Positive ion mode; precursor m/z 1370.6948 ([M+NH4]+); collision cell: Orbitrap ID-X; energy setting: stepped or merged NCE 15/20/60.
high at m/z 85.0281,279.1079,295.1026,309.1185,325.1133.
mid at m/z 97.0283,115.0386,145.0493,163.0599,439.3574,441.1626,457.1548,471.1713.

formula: C64H104O30
smiles: CC1OC(OC2CCC3(C)C(CCC4(C)C3CC=C3C5CC(C)(C)CCC5(C(=O)OC5OC(CO)C(OC6OCC(OC7OCC(O)C(O)C7O)C(O)C6O)C(O)C5O)CCC34C)C2(C)C)C(O)C(O)C1OC1OC(CO)C(O)C(OC2OC(CO)C(O)C(O)C2O)C1O
